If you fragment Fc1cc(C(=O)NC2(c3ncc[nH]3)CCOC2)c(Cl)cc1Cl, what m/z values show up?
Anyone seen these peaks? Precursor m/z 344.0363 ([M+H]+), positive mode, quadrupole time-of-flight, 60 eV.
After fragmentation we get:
109.0766 (999, C6H9N2+), 190.9497 (700), 107.0609 (449, C6H7N2+), 162.9517 (434, C6H2Cl2F+), 81.0455 (397), 137.0713 (366, C7H9N2O+), 108.0685 (364, C6H8N2+), 119.0608 (254, C7H7N2+)
Ion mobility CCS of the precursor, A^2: 174.0
